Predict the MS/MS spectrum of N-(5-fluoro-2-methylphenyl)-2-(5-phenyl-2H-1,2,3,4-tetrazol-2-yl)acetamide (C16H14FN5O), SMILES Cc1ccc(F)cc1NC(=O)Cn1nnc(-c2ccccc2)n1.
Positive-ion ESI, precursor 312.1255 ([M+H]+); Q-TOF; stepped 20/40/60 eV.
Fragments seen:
> pk 91.0548 115 C7H7+
> pk 104.0502 167
> pk 109.0455 308 C7H6F+
> pk 111.0607 109 C7H8F+
> pk 138.0721 999 C8H9FN+
> pk 166.0668 261 C9H9FNO+
> pk 269.1091 107
> pk 312.1263 498 C16H15FN5O+
